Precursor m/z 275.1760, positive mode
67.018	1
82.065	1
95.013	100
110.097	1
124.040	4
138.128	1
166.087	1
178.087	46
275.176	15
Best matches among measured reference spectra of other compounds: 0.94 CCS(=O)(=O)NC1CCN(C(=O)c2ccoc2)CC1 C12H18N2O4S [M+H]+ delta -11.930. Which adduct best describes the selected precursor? [M+H]+. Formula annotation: C16H22N2O2. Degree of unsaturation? 7. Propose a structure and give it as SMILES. C#CC(CCC)NC1CCN(C(=O)c2ccoc2)CC1. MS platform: Bruker timsTOF Pro 2. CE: 20/40/60 eV combined. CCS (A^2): 163.1.
